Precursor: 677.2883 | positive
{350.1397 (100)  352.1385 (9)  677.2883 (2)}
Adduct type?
[2M+Na]+
So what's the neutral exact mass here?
327.1504
What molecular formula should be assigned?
C16H25NO4S
Which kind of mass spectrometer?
Bruker timsTOF Pro 2
CE:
20 eV
Collision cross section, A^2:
255.3
